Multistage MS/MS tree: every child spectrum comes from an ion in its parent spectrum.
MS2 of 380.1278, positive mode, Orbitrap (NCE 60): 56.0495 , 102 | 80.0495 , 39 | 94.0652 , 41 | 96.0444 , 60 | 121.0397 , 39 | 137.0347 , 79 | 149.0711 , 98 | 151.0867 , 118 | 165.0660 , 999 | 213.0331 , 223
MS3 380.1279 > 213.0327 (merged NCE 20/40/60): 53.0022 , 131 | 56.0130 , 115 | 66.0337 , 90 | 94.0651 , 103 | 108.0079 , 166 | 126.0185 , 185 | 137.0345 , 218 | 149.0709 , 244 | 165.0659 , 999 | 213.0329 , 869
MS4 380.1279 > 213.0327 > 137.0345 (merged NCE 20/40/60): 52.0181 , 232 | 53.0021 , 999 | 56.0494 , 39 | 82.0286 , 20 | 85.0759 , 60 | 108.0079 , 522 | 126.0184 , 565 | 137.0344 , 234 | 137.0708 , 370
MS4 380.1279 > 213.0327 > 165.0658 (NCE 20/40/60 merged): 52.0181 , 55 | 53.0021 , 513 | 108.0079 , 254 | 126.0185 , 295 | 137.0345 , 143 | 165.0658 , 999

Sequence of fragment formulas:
C17H22N3O5S+ -(C9H13NO2)-> C8H9N2O3S+ -(OS)-> C8H9N2O2+
Ion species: [M+H]+
Top-ranked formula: C17H21N3O5S
Which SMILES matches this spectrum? COc1ccccc1OCCNS(=O)(=O)c1cc2n(c1)CCCNC2=O
